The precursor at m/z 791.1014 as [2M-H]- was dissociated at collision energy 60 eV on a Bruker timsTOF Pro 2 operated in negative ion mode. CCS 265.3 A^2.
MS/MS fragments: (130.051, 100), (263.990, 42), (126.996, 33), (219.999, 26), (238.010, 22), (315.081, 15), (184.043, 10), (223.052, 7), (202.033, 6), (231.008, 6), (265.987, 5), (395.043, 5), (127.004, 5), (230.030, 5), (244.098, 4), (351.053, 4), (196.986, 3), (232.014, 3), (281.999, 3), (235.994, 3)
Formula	C17H17ClN2O5S
Smiles	C(Oc1ccc(Cl)cc1)c1nc(CC(=O)N2CCOCC2C(=O)O)cs1
